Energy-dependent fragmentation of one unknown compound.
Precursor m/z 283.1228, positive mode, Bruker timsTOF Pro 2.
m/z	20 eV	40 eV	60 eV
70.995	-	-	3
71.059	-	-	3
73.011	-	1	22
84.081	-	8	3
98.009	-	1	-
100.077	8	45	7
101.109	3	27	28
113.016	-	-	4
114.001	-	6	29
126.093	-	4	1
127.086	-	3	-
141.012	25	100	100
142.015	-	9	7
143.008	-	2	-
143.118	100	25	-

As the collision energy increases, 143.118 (C7H15N2O+) gives way to 141.012 (C5H5N2OS+) as the dominant ion.
- Note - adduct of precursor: [M+H]+
- Which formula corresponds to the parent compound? C12H18N4O2S
- Compound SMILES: CC(=O)N1CCCN(C(=O)Nc2nc(C)cs2)CC1
- Assigned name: 4-acetyl-N-(4-methyl-1,3-thiazol-2-yl)-1,4-diazepane-1-carboxamide
